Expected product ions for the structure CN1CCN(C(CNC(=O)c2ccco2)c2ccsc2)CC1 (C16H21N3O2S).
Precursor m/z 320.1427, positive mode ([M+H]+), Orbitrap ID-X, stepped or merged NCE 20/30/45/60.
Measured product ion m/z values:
peak_mz      rel_int      Annotation
--------------------------------------
95.012       100          C5H3O2+
101.107      24           C5H13N2+
110.990      18
115.054      3
127.032      3
136.039      8            C7H6NO2+
147.026      5            C9H7S+
152.016      7            C7H6NOS+
155.027      5
175.021      4
177.037      6
203.016      6            C11H7O2S+
210.033      3
220.043      81           C11H10NO2S+
292.111      19           C14H18N3O2S+
320.143      24           C16H22N3O2S+
